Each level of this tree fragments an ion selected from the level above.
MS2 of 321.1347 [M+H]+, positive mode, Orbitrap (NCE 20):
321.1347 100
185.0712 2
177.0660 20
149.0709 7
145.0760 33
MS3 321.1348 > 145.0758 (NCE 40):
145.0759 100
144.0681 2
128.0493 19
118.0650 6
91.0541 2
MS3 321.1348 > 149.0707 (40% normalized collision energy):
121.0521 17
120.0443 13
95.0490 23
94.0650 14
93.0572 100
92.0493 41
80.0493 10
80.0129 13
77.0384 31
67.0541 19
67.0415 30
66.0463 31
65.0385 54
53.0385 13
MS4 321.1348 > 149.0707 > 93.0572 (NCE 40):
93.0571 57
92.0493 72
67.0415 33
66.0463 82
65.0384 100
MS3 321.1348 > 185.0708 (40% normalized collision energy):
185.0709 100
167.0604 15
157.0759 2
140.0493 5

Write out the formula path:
C18H17N4O2+ -(C9H8N2O2)-> C9H9N2+
C18H17N4O2+ -(C10H8N2O)-> C8H9N2O+
C18H17N4O2+ -(C7H8N2O)-> C11H9N2O+
1. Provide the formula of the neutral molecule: C18H16N4O2
2. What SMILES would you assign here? O=C(Cn1nc(C2CC2)ccc1=O)Nc1cccc2ncccc12
